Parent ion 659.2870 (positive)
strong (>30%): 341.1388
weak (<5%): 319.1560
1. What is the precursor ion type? [2M+Na]+
2. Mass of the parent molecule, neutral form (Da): 318.1492
3. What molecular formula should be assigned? C16H19FN4O2
4. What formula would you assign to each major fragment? 341.1388 C16H19FN4NaO2+
5. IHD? 9
6. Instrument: Bruker timsTOF Pro 2
7. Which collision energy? 40 eV
8. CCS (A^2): 249.7
